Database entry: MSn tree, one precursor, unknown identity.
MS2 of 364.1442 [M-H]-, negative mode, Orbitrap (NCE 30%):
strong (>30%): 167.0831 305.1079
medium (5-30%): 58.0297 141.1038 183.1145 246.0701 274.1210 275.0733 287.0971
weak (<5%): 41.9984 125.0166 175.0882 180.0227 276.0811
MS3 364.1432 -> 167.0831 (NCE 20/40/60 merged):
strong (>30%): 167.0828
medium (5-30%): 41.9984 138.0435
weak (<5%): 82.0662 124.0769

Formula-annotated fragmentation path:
C18H23ClN3O3- -(C10H12ClNO)-> C8H11N2O2-
Predicted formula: C18H24ClN3O3
Output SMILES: CNC(=O)C1(NC(=O)CC(NC(C)=O)c2ccc(Cl)cc2)CCCC1
Identity: 1-[3-(4-chlorophenyl)-3-acetamidopropanamido]-N-methylcyclopentane-1-carboxamide
